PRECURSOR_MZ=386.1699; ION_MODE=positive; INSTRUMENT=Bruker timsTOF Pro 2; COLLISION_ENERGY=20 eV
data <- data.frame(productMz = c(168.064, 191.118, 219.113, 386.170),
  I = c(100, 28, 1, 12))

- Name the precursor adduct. [M+H]+
- Calc. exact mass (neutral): 385.1613
- Top-ranked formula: C18H22F3N3O3
- Identify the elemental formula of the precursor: C18H23F3N3O3+
- Structure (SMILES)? Cc1ccc(N2CCN(C(=O)C3COCCN3CC(F)(F)F)CC2=O)cc1
- What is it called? 1-(4-methylphenyl)-4-[4-(2,2,2-trifluoroethyl)morpholine-3-carbonyl]piperazin-2-one
